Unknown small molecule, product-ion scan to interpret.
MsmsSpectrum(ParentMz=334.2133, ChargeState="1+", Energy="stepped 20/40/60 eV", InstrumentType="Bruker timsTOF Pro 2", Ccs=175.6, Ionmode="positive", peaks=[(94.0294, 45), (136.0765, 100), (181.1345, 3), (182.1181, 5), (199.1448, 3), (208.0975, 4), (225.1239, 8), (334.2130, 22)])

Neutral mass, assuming [M+H]+: 334.2133 - 1.0073 = 333.2060 Da.
Filtering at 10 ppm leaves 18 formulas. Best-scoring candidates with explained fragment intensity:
C11H27N9OS +0.3 ppm, 100%
C18H27N3O3 +2.3 ppm, 100%
C12H28N7O2P +5.4 ppm, 100%
Equal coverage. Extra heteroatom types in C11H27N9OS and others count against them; C18H27N3O3 stands (+2.3 ppm, RDBE 7).
Assigned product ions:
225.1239 C11H17N2O3+, loss of C7H11N
208.0975 C11H14NO3+, loss of C7H14N2
199.1448 C10H19N2O2+, loss of C8H9NO
182.1181 C10H16NO2+, loss of C8H12N2O
136.0765 C8H10NO+, loss of C10H18N2O2
94.0294 C5H4NO+, loss of C13H24N2O2
Observed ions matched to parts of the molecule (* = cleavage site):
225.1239 *C(=O)N1CCC(C2OCCC2C(N)=O)CC1
208.0975 *C(=O)C1CCOC1C1CCN(C(*)=O)CC1
199.1448 *N1CCC(C2OCCC2C(N)=O)CC1
136.0765 *C(=O)c1cccn1C(C)C
Taken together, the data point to CC(C)n1cccc1C(=O)N1CCC(C2OCCC2C(N)=O)CC1 (C18H27N3O3).
